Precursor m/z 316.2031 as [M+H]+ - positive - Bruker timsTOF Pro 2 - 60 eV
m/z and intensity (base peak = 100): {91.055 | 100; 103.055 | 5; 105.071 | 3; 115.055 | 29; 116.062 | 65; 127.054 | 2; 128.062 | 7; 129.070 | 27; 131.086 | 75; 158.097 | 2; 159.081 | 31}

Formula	C18H25N3O2
Smiles	C1CCc2c(C(=O)NC3CCN(C(=O)NCC)C3)ccc(C)c21
